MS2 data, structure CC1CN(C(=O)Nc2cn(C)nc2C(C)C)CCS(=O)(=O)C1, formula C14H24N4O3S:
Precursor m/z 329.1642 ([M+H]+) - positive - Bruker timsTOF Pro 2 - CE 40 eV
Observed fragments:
strong (>30%): 124.051 166.098
medium (5-30%): 164.075
weak (<5%): 81.001 96.056 135.048
Ion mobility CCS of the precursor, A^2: 179.9
